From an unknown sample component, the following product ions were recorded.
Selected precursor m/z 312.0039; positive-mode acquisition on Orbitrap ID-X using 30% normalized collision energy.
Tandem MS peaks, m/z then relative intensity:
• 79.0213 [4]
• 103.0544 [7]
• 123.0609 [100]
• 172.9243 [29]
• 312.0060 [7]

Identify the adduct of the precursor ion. [M+H]+. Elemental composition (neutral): C13H11BrFNO2. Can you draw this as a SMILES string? Fc1ccc(CCNC(=O)c2ccc(Br)o2)cc1. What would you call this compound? 5-bromo-N-[2-(4-fluorophenyl)ethyl]-2-furamide.
